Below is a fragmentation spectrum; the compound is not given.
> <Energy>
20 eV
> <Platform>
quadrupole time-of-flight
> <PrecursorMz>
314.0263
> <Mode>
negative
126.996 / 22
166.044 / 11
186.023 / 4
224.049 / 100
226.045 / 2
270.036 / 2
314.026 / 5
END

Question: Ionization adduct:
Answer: [M-H]-
Question: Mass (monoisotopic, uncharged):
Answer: 315.0332
Question: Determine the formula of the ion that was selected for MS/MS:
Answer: C13H13ClNO4S-
Question: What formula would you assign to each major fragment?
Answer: 224.049 C11H11ClNO2-; 166.044 C9H9ClN-; 126.996 C6H4ClO-
Question: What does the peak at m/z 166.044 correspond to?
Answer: C9H9ClN-
Question: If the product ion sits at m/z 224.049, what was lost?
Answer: C2H2O2S
Question: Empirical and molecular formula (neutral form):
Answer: C13H14ClNO4S
Question: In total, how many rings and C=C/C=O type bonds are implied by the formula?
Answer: 7
Question: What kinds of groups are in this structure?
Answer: carboxylic acid, amide, thioether, benzene ring, aryl chloride
Question: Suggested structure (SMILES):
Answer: O=C(COc1ccc(Cl)cc1)NC1(C(=O)O)CCSC1
